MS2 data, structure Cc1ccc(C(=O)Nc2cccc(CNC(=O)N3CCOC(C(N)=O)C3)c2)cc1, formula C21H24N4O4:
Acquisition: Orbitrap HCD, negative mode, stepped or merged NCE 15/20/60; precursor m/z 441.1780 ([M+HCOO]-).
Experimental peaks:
mz,intensity
41.998,19
44.998,7
72.009,8
74.024,15
86.024,5
111.056,5
129.067,23
265.098,40
308.140,4
395.172,100
